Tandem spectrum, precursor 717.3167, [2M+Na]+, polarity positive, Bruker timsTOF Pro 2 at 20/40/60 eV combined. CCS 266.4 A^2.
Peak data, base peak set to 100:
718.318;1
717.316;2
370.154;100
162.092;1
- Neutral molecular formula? C21H21N3O2
- Write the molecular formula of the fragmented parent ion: C42H42N6NaO4+
- Note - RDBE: 13
- SMILES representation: CN(C(=O)c1nn(-c2ccccc2)c(=O)c2ccccc12)C1CCCC1
